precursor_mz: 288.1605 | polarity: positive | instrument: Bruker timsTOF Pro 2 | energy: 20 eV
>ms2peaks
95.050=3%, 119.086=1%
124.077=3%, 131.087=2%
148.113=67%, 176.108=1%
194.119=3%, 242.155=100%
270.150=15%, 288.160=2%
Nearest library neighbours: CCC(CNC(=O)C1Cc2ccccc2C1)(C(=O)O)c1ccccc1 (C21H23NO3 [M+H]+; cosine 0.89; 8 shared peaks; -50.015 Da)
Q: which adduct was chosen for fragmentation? [M+H]+
exact_mass_neutral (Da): 287.1521
Which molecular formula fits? C17H21NO3
Structure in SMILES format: CCC(CNC(=O)C1CC=CC1)(C(=O)O)c1ccccc1
